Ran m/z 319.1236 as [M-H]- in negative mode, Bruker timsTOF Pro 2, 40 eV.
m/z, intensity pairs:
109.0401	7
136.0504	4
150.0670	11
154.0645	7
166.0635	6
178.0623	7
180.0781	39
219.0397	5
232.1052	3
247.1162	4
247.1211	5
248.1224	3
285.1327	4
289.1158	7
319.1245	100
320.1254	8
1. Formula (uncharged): C15H20N4O2S
2. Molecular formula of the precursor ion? C15H19N4O2S-
3. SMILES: COCc1nc(O)cc(N2CCC(c3ncc(C)s3)CC2)n1
